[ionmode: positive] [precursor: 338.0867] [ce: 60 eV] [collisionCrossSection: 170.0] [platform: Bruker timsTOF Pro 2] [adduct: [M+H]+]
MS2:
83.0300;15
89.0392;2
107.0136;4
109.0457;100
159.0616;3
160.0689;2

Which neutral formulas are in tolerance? C16H16FNO4S (+3.0 ppm), C11H23Cl2FNO3P (+5.2 ppm), C10H21ClFNO6S (+9.5 ppm); 83 CHNOPSFCl formulas within 10 ppm. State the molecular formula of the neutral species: C16H16FNO4S. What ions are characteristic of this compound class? 109.0457 = fluorobenzyl. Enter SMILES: CN(Cc1ccccc1F)S(=O)(=O)c1ccc2c(c1)OCCO2.
